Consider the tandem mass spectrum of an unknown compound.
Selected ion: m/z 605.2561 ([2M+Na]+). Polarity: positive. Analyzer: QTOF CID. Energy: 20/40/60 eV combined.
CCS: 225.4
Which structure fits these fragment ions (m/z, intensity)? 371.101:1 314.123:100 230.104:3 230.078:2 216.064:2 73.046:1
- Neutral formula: C13H17N5O3
- Canonical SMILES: COc1ccc(CCNC(=O)Cn2cnnn2)cc1OC
